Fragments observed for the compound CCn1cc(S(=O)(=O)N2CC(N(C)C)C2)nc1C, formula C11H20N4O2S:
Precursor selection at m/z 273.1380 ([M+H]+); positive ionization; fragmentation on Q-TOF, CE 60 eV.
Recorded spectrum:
(135.093 29)
(110.084 14)
(109.075 10)
(108.069 9)
(92.052 12)
(84.081 100)
(83.061 19)
(82.065 10)
(81.059 9)
(80.038 32)
(74.006 18)
(71.074 11)
(70.066 8)
(68.051 19)
(67.043 10)
